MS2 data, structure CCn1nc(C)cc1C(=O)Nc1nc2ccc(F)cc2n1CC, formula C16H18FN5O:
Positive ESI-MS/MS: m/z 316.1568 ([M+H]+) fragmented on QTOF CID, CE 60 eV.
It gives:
83.0604 (52), 108.0248 (11), 109.0400 (48), 111.0922 (14), 150.0469 (42), 178.0418 (100)
